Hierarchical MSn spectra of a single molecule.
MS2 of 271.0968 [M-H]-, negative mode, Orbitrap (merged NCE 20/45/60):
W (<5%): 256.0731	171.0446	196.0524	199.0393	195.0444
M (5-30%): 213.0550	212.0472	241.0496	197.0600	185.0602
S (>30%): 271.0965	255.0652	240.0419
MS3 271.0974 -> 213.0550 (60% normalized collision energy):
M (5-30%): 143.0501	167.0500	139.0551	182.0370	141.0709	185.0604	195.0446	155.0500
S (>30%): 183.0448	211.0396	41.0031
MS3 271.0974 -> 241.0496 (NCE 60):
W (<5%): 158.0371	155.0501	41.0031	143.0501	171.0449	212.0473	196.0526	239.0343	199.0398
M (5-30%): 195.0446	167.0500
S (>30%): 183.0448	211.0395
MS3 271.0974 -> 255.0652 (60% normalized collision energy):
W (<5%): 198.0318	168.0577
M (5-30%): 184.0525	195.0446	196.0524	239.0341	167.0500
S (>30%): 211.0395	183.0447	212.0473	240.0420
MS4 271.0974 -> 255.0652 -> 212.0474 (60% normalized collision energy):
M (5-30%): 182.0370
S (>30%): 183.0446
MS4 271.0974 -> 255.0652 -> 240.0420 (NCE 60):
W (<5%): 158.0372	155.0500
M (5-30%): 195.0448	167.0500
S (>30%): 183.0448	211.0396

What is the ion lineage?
C16H15O4- -(C3H6O)-> C13H9O3-
C16H15O4- -(C2H6)-> C14H9O4-
C16H15O4- -(CH4)-> C15H11O4- -(C2H3O)-> C13H8O3-
C16H15O4- -(CH4)-> C15H11O4- -(CH3)-> C14H8O4-
FORMULA	C16H16O4
SMILES	COc1cc(C=Cc2ccc(O)c(O)c2)cc(OC)c1
NAME	3'-Hydroxypterostilbene
REPORTED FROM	Sphaerophysa salsula
